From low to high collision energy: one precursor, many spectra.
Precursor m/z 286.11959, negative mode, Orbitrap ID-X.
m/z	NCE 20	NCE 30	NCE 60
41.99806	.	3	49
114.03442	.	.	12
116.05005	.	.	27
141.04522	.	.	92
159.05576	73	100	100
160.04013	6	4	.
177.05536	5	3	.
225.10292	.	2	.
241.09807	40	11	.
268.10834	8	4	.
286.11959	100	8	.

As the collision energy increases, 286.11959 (C15H16N3O3-) gives way to 159.05576 (C9H7N2O-) as the dominant ion.
Question: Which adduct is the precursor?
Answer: [M-H]-
Question: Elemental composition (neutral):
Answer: C15H17N3O3
Question: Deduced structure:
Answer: NC(=O)C1(O)CCN(C(=O)c2cccc3cc[nH]c23)CC1
